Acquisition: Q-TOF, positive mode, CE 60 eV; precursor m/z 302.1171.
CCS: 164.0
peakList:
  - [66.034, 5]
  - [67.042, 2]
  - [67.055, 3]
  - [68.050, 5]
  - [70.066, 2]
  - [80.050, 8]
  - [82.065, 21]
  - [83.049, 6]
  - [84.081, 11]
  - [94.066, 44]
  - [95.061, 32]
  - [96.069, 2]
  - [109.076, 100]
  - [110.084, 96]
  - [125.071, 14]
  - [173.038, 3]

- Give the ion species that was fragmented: [M+H]+
- What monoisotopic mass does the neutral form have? 301.1096
- Give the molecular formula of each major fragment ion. 110.084 C6H10N2+; 109.076 C6H9N2+; 95.061 C5H7N2+; 94.066 C6H8N+; 84.081 C5H10N+; 83.049 C5H7O+; 82.065 C5H8N+; 80.050 C5H6N+
- Interpret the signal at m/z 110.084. C6H10N2+
- Neutral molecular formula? C12H19N3O4S
- Please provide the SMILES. Cc1nn(C)c(C)c1S(=O)(=O)N1CC(C)C(C(=O)O)C1
- Which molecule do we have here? rac-(3R,4R)-4-methyl-1-[(1,3,5-trimethyl-1H-pyrazol-4-yl)sulfonyl]pyrrolidine-3-carboxylic acid
